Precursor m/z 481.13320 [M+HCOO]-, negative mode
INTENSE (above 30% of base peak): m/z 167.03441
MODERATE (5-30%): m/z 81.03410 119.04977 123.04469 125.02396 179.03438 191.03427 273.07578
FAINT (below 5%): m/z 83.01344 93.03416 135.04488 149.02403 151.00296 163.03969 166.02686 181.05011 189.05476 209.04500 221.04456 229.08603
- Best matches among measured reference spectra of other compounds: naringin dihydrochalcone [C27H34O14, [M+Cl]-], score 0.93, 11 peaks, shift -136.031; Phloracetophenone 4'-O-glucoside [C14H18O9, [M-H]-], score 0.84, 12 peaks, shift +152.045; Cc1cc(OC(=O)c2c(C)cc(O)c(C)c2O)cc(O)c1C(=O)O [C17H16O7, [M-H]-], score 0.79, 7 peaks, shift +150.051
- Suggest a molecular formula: C21H24O10
- Compound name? Trilobatin
- Any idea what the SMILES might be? O=C(CCc1ccc(O)cc1)c1c(O)cc(OC2OC(CO)C(O)C(O)C2O)cc1O
- Which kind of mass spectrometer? Orbitrap ID-X
- Which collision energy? NCE 60
